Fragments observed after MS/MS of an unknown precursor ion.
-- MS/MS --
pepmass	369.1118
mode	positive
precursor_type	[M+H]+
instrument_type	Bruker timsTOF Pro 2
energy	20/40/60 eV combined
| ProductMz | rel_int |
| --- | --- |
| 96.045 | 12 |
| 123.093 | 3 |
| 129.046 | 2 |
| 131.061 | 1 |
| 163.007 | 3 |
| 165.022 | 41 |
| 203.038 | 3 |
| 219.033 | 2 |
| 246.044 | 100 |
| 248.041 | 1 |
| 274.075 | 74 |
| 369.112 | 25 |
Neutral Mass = 368.1040
Precursor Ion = C19H18ClN4O2+
Fragments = 274.075 C14H13ClN3O+, 246.044 C12H9ClN3O+, 203.038 C11H8ClN2+, 165.022 C8H6ClN2+, 123.093 C7H11N2+, 96.045 C5H6NO+
Formula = C19H17ClN4O2
Rdbe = 13
Groups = amide; lactam; nitrile; benzene ring; pyridine; aryl chloride
Smiles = CCN(C(=O)C1CC(=O)N(c2ccc(C#N)c(Cl)c2)C1)c1ccncc1
